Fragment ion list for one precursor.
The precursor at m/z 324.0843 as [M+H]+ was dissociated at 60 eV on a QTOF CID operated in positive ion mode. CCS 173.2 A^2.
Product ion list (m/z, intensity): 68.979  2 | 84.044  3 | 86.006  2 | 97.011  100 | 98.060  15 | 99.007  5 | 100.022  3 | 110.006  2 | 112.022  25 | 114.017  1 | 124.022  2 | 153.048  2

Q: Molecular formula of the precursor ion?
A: C14H18N3O2S2+
Q: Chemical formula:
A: C14H17N3O2S2
Q: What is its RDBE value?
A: 8
Q: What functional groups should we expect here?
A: amide; tertiary amine; morpholine; thiophene; thiazole
Q: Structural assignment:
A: O=C(CN1CCOC(c2nccs2)C1)NCc1cccs1
